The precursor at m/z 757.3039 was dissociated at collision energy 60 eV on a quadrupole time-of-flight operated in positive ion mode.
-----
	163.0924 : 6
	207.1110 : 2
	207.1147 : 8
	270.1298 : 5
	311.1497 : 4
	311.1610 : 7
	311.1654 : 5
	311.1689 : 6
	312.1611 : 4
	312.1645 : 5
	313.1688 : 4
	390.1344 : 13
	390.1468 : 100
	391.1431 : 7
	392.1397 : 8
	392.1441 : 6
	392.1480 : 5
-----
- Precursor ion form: [2M+Na]+
- Which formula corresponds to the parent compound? C17H25N3O4S
- SMILES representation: CS(=O)(=O)Nc1ccccc1CNC(=O)CCNC(=O)C1CCCC1
- Name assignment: 3-(cyclopentylformamido)-N-[(2-methanesulfonamidophenyl)methyl]propanamide
